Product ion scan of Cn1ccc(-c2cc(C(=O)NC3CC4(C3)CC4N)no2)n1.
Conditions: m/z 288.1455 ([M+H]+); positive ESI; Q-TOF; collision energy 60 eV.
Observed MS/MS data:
[109.041, 100%]
[120.056, 15%]
[96.082, 7%]
[148.052, 6%]
[132.056, 5%]
[77.040, 4%]
[118.054, 4%]
[80.051, 4%]
[176.046, 3%]
[93.045, 3%]
[81.058, 2%]
[119.061, 2%]
[79.056, 2%]
[94.066, 2%]
[131.049, 2%]
